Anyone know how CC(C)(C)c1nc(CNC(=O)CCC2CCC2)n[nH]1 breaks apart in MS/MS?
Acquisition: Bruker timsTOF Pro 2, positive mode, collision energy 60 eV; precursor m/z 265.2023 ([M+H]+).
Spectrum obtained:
70.041 17 C2H4N3+
77.039 27 C6H5+
79.055 5 C6H7+
84.081 100 C5H10N+
91.055 22 C7H7+
93.071 4 C7H9+
94.065 7 C6H8N+
95.073 6 C6H9N+
96.057 5
111.080 6 C7H11O+
126.103 22 C6H12N3+
138.103 92 C7H12N3+
Collision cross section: 170.5
